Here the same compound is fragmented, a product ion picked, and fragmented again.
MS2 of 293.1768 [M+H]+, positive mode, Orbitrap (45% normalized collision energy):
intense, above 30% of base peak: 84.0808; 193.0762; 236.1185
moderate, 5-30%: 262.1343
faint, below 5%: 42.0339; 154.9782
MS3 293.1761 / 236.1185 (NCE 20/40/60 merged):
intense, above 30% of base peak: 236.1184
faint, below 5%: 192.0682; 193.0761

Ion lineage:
C18H21N4+, minus C3H7N gives C15H14N3+
Formula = C18H20N4
Name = Deschloroclozapine
Smiles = c1ccc2c(c1)Nc1ccccc1C(N1CCN(C)CC1)=N2
